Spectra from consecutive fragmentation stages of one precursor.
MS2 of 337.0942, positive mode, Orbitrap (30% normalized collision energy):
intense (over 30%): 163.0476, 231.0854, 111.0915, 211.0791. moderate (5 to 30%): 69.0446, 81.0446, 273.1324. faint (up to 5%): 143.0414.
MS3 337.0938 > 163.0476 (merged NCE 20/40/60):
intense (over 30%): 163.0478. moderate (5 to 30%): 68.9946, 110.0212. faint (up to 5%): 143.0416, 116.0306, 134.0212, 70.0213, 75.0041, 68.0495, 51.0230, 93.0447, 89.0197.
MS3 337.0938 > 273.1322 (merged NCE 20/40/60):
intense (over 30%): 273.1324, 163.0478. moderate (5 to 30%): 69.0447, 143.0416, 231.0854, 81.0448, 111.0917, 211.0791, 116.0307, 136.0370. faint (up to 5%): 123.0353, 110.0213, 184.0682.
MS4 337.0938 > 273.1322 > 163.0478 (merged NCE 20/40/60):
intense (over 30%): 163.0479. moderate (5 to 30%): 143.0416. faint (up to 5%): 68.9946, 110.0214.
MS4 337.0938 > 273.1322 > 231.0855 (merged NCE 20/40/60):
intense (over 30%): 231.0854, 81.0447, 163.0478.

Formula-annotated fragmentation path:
C12H16F3N4O2S+ -(C6H10N2O2S)-> C6H6F3N2+
How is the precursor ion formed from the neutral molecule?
[M+H]+
MolecularFormula:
C12H15F3N4O2S
In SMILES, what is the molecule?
CC(C)n1ccnc1S(=O)(=O)Cc1cc(C(F)(F)F)nn1C
